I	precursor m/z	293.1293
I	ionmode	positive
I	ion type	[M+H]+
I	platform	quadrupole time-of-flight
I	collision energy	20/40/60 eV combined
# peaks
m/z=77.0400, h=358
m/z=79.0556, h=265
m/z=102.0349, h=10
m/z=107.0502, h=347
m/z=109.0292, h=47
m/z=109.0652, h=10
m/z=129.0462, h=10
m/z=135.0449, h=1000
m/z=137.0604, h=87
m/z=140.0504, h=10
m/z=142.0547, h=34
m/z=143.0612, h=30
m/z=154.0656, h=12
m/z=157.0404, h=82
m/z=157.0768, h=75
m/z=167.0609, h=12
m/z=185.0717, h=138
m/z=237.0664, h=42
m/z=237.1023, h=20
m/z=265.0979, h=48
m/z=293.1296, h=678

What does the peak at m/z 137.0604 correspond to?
C8H9O2+
Product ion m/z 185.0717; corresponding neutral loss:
C7H8O
Determine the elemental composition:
C18H16N2O2
Which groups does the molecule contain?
amide, nitrile, benzene ring, furan
What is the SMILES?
N#Cc1cccc2c1CCCN2C(=O)c1ccoc1C1CC1
